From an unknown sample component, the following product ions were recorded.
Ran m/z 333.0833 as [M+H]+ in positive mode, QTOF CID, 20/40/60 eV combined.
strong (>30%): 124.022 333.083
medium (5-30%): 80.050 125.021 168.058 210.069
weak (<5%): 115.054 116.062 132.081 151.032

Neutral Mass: 332.0750
Precursor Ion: C17H18ClN2OS+
Fragments: 210.069 C11H13ClNO+; 168.058 C9H11ClN+; 124.022 C6H6NS+; 116.062 C9H8+; 80.050 C5H6N+
Formula: C17H17ClN2OS
Rdbe: 10
Groups: amide; thioether; benzene ring; pyridine; aryl chloride
Smiles: O=C(CSCc1ccncc1)NC1CC1c1ccccc1Cl
